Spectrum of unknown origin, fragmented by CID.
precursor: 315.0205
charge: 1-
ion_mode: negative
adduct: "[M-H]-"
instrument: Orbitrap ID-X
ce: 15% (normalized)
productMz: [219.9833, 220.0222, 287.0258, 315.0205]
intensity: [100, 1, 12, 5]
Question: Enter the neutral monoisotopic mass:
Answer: 316.0285
Question: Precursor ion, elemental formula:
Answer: C12H12ClN2O4S-
Question: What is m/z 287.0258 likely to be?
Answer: C11H12ClN2O3S-
Question: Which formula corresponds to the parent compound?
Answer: C12H13ClN2O4S
Question: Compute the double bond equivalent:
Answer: 7
Question: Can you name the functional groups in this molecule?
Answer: methoxy, sulfonamide, benzene ring, aryl chloride
Question: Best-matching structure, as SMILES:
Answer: COc1ccc(S(=O)(=O)NCCc2cnoc2)cc1Cl
